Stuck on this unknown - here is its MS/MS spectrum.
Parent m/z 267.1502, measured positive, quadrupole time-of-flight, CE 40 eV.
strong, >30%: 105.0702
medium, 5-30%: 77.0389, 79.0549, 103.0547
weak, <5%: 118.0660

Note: [M+H]+ assumed; M = 267.1502 - 1.0073 = 266.1429 Da.
Elemental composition C17H18N2O (+3.8 ppm, RDBE 10), picked from 14 formulas within 10 ppm.
How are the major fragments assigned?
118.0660 C8H8N+, loss of C9H11NO
105.0702 C8H9+, loss of C9H10N2O
103.0547 C8H7+, loss of C9H12N2O
79.0549 C6H7+, loss of C11H12N2O
77.0389 C6H5+, loss of C11H14N2O; phenyl
Thus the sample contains (2S)-1-[(2-methylphenyl)methyl]-2,3-dihydro-1H-indole-2-carboxamide (C17H18N2O), drawn as Cc1ccccc1CN1c2ccccc2CC1C(N)=O.
